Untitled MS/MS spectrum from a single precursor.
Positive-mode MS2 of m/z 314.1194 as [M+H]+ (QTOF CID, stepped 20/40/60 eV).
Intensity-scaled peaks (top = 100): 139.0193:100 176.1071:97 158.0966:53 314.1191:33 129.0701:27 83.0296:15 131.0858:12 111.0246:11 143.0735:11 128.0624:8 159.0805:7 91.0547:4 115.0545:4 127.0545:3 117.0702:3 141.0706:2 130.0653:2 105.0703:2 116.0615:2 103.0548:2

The [M+H]+ assignment implies a neutral mass of 314.1194 - 1.0073 = 313.1121 Da.
Formula: C18H16FNO3, +2.2 ppm, RDBE 11 (one of 42 candidates at 10 ppm).
Annotated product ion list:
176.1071 C11H14NO+, loss of C7H3FO2
158.0966 C11H12N+, loss of C7H5FO3
143.0735 C10H9N+, loss of C8H8FO3
139.0193 C7H4FO2+, loss of C11H13NO
131.0858 C10H11+, loss of C8H6FNO3
129.0701 C10H9+, loss of C8H8FNO3
128.0624 C10H8+, loss of C8H9FNO3
111.0246 C6H4FO+, loss of C12H13NO2
83.0296 C5H4F+, loss of C13H13NO3
Structural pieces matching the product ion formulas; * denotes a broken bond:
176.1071 *N1CCC2(C1)OCc1ccccc12
139.0193 *C(=O)c1ccc(F)cc1O
111.0246 *c1ccc(F)cc1O
Top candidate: 5-fluoro-2-({3H-spiro[2-benzofuran-1,3'-pyrrolidin]-1'-yl}carbonyl)phenol, C18H16FNO3, SMILES c1cc(F)cc(O)c1C(=O)N1CCC2(C1)OCc1ccccc12
